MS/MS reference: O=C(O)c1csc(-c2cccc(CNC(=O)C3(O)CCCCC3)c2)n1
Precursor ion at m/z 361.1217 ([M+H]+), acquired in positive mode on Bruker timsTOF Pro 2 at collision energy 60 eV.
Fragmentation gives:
70.9954:11 89.0403:10 91.0542:21 101.0391:10 103.0557:9 116.0499:12 128.0497:64 129.0594:12 130.0646:20 134.0191:18 140.0511:27 147.0259:27 159.0144:12 172.0220:62 173.0296:41 174.0376:22 190.0516:10 200.0195:12 202.0329:100 218.0287:35
Ion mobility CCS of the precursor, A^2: 184.1
